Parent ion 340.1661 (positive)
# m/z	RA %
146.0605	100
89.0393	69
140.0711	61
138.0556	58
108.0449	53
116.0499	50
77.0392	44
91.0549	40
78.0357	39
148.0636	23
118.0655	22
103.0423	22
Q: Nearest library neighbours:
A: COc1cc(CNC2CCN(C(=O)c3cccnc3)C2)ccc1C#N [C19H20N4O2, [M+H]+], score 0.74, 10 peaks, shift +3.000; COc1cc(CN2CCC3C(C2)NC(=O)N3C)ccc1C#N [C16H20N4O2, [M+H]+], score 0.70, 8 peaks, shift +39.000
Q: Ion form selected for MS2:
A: [M+H]+
Q: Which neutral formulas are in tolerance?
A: C19H21N3O3 (+1.6 ppm), C16H28ClF2NS (-3.2 ppm), C13H22N7O2P (+4.6 ppm), C10H26N7O2PS (-5.3 ppm), C9H22ClF4N7 (+7.9 ppm); 44 CHNOPSFCl formulas within 10 ppm
Q: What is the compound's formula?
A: C19H21N3O3
Q: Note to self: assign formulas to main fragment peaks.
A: 146.0605 C9H8NO+, 140.0711 C7H10NO2+, 138.0556 C7H8NO2+, 116.0499 C8H6N+, 108.0449 C6H6NO+, 91.0549 C7H7+, 89.0393 C7H5+, 77.0392 C6H5+
Q: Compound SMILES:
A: COc1ccc(C2OCCC2NCc2ccc(C#N)c(OC)c2)cn1
Q: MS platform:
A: Bruker timsTOF Pro 2
Q: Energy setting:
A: 60 eV
Q: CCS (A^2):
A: 172.3
